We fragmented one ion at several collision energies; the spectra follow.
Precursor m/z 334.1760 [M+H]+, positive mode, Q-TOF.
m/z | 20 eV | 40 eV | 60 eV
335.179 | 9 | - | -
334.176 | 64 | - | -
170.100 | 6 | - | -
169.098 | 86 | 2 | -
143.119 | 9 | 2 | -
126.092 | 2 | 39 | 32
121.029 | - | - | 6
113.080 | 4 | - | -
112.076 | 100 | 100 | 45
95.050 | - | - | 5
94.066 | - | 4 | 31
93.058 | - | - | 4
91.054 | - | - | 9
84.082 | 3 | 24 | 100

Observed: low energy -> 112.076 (C6H10NO+) base peak; high energy -> 84.082 (C5H10N+) base peak.
Formula	C17H23N3O4
Smiles	CNC(=O)C1CCN(C(=O)NCC2COc3ccccc3O2)CC1
